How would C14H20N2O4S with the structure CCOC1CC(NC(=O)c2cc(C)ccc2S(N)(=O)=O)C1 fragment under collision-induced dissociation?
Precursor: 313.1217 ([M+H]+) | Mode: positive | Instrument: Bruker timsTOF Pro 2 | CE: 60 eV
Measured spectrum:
Major [>30%]	89.0391 [C7H5+],151.9931 [C7H4O2S+],134.9903 [C7H3OS+],123.9981 [C6H4OS+]
Moderate [5-30%]	117.0341 [C8H5O+],77.0394 [C6H5+],105.0336 [C7H5O+],97.0111,122.9904 [C6H3OS+],125.0063 [C6H5OS+],104.0262,96.0038,106.9961 [C6H3S+],122.0606 [C7H8NO+]
Minor [<5%]	94.9955,123.0445 [C7H7O2+]
CCS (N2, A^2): 177.8
